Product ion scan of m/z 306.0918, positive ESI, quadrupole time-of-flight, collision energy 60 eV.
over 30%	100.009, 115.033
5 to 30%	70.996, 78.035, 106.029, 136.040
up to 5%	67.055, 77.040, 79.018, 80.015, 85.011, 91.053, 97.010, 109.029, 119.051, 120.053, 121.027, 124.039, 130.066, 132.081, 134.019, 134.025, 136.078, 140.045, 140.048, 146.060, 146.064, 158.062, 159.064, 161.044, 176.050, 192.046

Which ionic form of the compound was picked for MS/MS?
[M+H]+
Formulas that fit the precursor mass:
C13H20ClNO3S (-2.4 ppm), C14H15N3O3S (+3.6 ppm), C8H16N7O2PS (+7.0 ppm), C9H19ClF2N3O2P (-8.6 ppm), C15H16NO4P (+9.3 ppm); 56 CHNOPSFCl formulas within 10 ppm
Determine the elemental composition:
C14H15N3O3S
List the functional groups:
amide, benzene ring
Which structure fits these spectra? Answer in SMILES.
CCc1nnsc1C(=O)Nc1ccc2c(c1)OCCCO2
